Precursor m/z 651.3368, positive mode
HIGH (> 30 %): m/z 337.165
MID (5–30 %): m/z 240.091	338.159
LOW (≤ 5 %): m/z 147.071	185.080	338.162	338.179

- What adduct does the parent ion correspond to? [2M+Na]+
- Neutral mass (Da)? 314.1743
- Give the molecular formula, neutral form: C17H22N4O2
- What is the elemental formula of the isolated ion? C34H44N8NaO4+
- Predicted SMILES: CCCNC(=O)C1CCN(C(=O)c2cccc3[nH]ncc23)CC1
- MS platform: Bruker timsTOF Pro 2
- Energy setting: 40 eV
- Collision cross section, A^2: 251.6
